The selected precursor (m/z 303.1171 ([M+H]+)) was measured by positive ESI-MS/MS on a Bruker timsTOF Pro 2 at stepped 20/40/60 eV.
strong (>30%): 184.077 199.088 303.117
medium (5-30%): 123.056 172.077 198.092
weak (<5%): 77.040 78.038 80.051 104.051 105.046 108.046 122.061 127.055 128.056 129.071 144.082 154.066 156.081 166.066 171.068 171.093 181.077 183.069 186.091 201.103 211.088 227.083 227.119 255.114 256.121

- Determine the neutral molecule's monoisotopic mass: 302.1089
- Molecular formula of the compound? C16H18N2O2S
- Which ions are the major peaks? 199.088 C12H11N2O+, 184.077 C12H10NO+, 172.077 C11H10NO+, 123.056 C6H7N2O+, 77.040 C6H5+
- List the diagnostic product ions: 77.040 = phenyl
- Structure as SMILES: CSC(C)C(=O)NCc1ccc(Oc2ccccc2)nc1
- Compound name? 2-(methylsulfanyl)-N-[(6-phenoxypyridin-3-yl)methyl]propanamide
